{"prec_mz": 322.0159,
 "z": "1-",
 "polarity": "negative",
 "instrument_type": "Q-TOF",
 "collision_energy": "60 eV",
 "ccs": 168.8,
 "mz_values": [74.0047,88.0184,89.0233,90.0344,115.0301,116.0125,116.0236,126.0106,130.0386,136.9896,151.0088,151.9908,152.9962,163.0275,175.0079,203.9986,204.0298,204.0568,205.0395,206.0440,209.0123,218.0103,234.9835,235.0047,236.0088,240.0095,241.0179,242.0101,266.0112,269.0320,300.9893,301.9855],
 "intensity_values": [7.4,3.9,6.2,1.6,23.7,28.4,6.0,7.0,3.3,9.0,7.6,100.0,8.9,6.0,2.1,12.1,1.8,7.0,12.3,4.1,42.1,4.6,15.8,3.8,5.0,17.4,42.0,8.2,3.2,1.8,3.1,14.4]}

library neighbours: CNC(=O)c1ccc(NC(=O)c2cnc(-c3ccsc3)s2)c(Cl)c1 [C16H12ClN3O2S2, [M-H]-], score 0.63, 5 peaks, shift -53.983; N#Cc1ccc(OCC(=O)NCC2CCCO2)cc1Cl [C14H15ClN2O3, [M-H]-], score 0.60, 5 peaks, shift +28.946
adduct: [M-H]-
formula: C14H11Cl2N3O2
smiles: c1cc(Cl)cc(C(=O)NC)c1NC(=O)c1ccc(Cl)cn1
